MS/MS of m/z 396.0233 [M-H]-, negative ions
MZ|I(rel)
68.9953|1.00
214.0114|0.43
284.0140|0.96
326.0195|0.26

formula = C16H10ClF6NO2
precursor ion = C16H9ClF6NO2-
rdbe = 9
groups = amide, alcohol, benzene ring, trifluoromethyl, aryl chloride
smiles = O=C(Nc1ccc(C(O)(C(F)(F)F)C(F)(F)F)cc1)c1ccccc1Cl
instrument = Orbitrap ID-X
collision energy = 45% (normalized)
